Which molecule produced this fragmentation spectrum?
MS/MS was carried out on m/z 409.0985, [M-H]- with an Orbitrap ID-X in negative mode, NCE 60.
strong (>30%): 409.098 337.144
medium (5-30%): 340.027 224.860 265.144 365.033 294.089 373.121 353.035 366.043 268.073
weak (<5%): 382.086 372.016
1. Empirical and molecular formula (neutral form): C22H20Cl2N4
2. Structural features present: aniline nitrogen, benzene ring, pyridine, imidazole, aryl chloride
3. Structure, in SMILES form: Clc1ccc(Nc2nc3ccccc3c3nc(C4CCCCC4)[nH]c23)cc1Cl
